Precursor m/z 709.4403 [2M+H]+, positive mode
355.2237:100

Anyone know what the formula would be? C19H26N6O
Fragment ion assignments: 355.2237 C19H27N6O+
Instrument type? Bruker timsTOF Pro 2
Energy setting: 40 eV
Collision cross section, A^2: 266.4
